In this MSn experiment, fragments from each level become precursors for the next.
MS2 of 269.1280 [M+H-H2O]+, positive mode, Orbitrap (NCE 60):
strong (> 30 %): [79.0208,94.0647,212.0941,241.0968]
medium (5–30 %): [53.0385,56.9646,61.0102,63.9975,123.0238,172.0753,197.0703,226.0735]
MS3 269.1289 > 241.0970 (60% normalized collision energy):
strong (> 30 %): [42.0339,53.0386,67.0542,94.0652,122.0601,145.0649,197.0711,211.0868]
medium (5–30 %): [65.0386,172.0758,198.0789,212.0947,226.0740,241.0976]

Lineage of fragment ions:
C16H17N2O2+ -(C2H4)-> C14H13N2O2+
FORMULA	C16H18N2O3
SMILES	CCOc1ccc(C(=O)Nc2c(C)ccn(C)c2=O)cc1
